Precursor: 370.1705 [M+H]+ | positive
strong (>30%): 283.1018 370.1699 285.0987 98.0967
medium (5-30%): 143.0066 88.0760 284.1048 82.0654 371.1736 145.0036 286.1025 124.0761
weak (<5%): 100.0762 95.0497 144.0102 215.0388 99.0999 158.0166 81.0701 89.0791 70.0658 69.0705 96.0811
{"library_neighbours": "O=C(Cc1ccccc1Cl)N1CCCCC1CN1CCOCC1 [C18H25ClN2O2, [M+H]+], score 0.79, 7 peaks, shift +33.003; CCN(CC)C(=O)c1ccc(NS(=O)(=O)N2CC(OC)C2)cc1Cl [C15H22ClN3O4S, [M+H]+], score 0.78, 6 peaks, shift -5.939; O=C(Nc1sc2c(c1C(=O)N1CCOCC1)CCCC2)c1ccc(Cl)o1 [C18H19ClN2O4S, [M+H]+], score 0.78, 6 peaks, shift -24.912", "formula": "C18H25ClFN3O2", "groups": "tertiary amine, urea, benzene ring, piperidine, morpholine, aryl fluoride, aryl chloride", "smiles": "CC1(N2CCOCC2)CCN(C(=O)NCc2ccc(Cl)cc2F)CC1", "instrument": "Bruker timsTOF Pro 2", "collision_energy": "20/40/60 eV combined", "ccs": "178.3"}
